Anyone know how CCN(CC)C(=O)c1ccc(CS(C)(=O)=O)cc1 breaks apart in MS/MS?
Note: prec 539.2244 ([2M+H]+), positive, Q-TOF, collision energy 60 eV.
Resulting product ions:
90.0468 2
118.0418 34
190.1227 9
191.1309 100
197.0268 8
270.1167 17
Collision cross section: 216.4
